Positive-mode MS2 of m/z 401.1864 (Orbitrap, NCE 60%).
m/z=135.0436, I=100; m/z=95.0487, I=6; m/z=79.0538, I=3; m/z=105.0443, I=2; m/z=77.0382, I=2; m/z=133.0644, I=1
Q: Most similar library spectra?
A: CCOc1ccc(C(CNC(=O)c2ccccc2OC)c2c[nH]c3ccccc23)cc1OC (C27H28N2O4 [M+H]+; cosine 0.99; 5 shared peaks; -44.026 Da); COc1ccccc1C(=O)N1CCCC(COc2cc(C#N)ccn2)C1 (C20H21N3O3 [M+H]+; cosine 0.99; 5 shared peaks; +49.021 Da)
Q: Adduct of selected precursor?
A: [M+H]+
Q: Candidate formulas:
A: C18H24N8OS (-0.6 ppm), C25H24N2O3 (+1.1 ppm), C20H27F3N2OS (-1.2 ppm), C14H27ClF2N6O3 (-2.5 ppm), C22H28ClF3O (+2.6 ppm); 53 CHNOPSFCl formulas within 5 ppm
Q: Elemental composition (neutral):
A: C25H24N2O3
Q: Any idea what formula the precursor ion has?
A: C25H25N2O3+
Q: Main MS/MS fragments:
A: 135.0436 C8H7O2+; 95.0487 C6H7O+
Q: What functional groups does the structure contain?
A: amide; methoxy; benzene ring; indole
Q: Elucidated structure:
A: COc1ccc(C(CNC(=O)c2ccccc2OC)c2c[nH]c3ccccc23)cc1
